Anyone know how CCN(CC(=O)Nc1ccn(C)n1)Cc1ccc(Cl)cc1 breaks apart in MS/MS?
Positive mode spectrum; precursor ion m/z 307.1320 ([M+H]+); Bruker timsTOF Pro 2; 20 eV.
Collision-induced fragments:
strong (>30%): 125.0160 [C7H6Cl+] 182.0739 [C10H13ClN+] 222.0803 307.1332 [C15H20ClN4O+]
medium (5-30%): 124.0874 181.1090 [C8H13N4O+]
weak (<5%): 138.0668 [C6H8N3O+] 182.1170 [C8H14N4O+]
Collision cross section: 172.5
